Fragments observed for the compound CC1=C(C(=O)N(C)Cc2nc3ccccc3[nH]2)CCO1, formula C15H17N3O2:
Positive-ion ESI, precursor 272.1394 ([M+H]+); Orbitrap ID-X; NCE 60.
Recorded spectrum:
41.039 3
43.018 36
69.034 71
95.061 25
111.044 100
113.071 4
119.061 3
130.066 5
131.061 6
132.081 9
